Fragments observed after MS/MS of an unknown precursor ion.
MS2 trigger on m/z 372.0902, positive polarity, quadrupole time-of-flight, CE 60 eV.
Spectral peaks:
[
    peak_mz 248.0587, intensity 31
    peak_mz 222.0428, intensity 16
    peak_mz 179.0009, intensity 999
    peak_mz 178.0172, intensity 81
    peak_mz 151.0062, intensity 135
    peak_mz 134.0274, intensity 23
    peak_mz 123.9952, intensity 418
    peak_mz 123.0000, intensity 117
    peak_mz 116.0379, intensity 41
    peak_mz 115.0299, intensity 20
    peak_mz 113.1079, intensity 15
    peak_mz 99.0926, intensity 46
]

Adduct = [M+H]+
Formula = C14H18ClN5O3S
Smiles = NS(=O)(=O)CCN1CCN(C(=O)c2n[nH]c3ccc(Cl)cc23)CC1
